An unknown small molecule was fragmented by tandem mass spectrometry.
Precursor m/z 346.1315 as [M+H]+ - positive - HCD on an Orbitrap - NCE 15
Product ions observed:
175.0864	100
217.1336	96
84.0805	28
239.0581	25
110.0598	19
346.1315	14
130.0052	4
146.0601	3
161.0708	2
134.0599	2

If [M+H]+ is correct, the neutral compound is 346.1315 - 1.0073 = 345.1242 Da.
formula_candidates=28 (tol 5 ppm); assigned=C18H20ClN3O2; error=-0.5 ppm; rdbe=10
Major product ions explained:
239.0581 C11H12ClN2O2+, loss of C7H9N
217.1336 C13H17N2O+, loss of C5H4ClNO
175.0864 C10H11N2O+, loss of C8H10ClNO
110.0598 C6H8NO+, loss of C12H13ClN2O
84.0805 C5H10N+, loss of C13H11ClN2O2; tetrahydropyridinium (piperidine type)
Bond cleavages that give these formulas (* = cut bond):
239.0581 *C(=O)N1CCC(Oc2ccc(Cl)cn2)CC1
217.1336 *C1CCN(C(=O)Nc2cccc(C)c2)CC1
110.0598 *C(=O)N1CCC(*)CC1
84.0805 *C1CCN(*)CC1
Pretty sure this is Cc1cccc(NC(=O)N2CCC(Oc3ccc(Cl)cn3)CC2)c1 - formula checks out as C18H20ClN3O2.
